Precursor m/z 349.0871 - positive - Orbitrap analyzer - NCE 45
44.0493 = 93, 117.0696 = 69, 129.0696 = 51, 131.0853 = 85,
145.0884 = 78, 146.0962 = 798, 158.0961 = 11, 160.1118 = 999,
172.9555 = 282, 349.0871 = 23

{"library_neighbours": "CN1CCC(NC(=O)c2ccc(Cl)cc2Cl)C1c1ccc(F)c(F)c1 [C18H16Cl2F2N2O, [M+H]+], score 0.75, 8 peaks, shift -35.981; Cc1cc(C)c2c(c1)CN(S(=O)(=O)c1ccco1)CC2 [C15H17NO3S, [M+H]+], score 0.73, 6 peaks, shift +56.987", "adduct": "[M+H]+", "candidate_formulas": "C11H17ClF4N4S (-0.1 ppm), C13H14F6O4 (+0.6 ppm), C18H18Cl2N2O (+0.6 ppm), C17H12N6OS (+1.4 ppm), C8H19Cl2FN8S (-4.7 ppm); 55 CHNOPSFCl formulas within 5 ppm", "formula": "C18H18Cl2N2O", "groups": "amide; tertiary amine; benzene ring; aryl chloride", "name": "BPR1M97", "smiles": "CN1CCc2ccccc2C1CNC(=O)c1ccc(Cl)c(Cl)c1"}
